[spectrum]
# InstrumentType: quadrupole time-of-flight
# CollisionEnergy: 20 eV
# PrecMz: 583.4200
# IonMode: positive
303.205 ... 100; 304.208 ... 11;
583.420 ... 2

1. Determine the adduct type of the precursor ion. [2M+Na]+
2. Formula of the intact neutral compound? C16H28N2O2
3. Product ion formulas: 303.205 C16H28N2NaO2+
